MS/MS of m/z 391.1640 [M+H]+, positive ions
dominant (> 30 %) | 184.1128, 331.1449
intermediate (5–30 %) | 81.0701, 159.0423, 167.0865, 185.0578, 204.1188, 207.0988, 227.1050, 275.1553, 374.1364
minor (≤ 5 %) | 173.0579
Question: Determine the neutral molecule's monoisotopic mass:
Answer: 390.1555
Question: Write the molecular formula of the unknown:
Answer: C21H21F3N2O2
Question: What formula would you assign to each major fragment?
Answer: 331.1449 C21H19N2O2+, 227.1050 C13H14F3+, 159.0423 C8H6F3+
Question: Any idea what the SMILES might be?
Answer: NC(=O)c1cccc(NC(=O)C2(c3cccc(C(F)(F)F)c3)CCCCC2)c1
Question: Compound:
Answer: 3-{1-[3-(trifluoromethyl)phenyl]cyclohexaneamido}benzamide
Question: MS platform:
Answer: Bruker timsTOF Pro 2
Question: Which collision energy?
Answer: 40 eV
Question: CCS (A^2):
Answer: 198.9
